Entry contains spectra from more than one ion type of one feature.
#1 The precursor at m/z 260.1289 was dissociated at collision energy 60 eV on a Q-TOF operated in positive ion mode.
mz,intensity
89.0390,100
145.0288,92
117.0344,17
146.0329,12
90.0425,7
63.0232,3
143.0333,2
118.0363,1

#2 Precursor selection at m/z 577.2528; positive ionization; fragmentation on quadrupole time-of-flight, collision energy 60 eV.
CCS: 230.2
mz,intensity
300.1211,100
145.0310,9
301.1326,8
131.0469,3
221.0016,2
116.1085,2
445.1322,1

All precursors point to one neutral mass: 277.1322 from 260.1289 as [M+H-H2O]+, 277.1318 from 577.2528 as [2M+Na]+.
1. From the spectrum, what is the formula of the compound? C15H19NO4
2. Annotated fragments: from the [2M+Na]+ precursor, 300.1211 C15H19NNaO4+
3. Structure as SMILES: CN(CC(C)(CO)CO)C(=O)c1coc2ccccc12
